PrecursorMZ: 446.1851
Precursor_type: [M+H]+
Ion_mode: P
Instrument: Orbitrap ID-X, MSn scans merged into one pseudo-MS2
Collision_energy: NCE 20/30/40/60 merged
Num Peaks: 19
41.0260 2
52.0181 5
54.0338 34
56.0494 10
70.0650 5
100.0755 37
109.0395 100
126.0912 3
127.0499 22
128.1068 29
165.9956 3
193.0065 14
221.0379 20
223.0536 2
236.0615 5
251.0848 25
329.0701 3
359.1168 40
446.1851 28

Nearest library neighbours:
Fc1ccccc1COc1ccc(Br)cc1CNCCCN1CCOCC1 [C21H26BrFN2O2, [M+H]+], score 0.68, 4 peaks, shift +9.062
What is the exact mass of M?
445.1784
Possible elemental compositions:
C21H27N5O4S (-1.2 ppm), C13H29ClFN9O3S (-1.9 ppm), C21H30ClF2N3OS (+2.7 ppm), C12H26F2N9O5P (+3.5 ppm); 90 CHNOPSFCl formulas within 5 ppm
Neutral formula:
C21H27N5O4S
Which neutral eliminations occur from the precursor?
C4H9NO (morpholine) to 359.1168
Can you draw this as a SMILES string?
COc1ccc(OC)c2sc(N(CCCN3CCOCC3)C(=O)c3ccn(C)n3)nc12
